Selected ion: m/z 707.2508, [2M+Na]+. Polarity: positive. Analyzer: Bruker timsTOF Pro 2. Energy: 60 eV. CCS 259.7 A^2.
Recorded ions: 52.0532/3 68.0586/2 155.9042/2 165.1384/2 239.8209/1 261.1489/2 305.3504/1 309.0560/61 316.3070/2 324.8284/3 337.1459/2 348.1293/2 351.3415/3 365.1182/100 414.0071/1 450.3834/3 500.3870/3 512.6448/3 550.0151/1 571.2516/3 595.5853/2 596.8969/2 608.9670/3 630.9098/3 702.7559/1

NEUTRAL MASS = 342.1304
FORMULA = C15H17F3N4O2
GROUPS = amide; pyridine; pyrazole; trifluoromethyl
SMILES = CC(C)(C)n1ccc(NC(=O)c2cccc(OCC(F)(F)F)n2)n1
